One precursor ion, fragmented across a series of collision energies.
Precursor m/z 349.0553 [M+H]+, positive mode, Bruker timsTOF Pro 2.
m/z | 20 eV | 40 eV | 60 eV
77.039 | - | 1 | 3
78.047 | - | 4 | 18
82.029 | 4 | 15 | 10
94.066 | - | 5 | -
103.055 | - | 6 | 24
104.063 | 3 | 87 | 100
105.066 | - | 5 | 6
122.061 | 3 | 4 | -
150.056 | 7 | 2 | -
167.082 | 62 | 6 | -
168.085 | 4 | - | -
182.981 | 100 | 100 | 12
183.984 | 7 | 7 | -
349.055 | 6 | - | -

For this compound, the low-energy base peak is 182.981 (C8H8Br+) and the high-energy base peak is 104.063 (C8H8+).
MS2 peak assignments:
182.981 C8H8Br+; 167.082 C8H11N2O2+; 104.063 C8H8+; 103.055 C8H7+; 82.029 C4H4NO+; 78.047 C6H6+
Chemical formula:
C16H17BrN2O2
In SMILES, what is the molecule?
Cc1cc(C2(C(=O)NC(C)c3ccc(Br)cc3)CC2)on1
